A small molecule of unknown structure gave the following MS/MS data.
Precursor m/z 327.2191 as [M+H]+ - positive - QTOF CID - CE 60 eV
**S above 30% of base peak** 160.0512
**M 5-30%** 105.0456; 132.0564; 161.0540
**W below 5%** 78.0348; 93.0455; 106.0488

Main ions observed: 160.0512 C8H6N3O+; 132.0564 C7H6N3+; 78.0348 C5H4N+
How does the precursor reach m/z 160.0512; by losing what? C11H21N
Neutral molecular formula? C19H26N4O
Hydrogen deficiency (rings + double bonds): 9
Please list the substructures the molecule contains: amide; pyrazole; pyrimidine
Give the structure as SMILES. Cc1ccn2ncc(C(=O)N3CCCC4(CCCCC4)CC3)c2n1
